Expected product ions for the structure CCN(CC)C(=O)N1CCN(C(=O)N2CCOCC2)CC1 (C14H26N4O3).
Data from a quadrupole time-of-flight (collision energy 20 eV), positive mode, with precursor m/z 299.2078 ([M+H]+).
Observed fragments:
mass:
299.2088 226.1194 212.1402 114.0553 100.0761 72.0446
height:
33 10 8 6 100 10
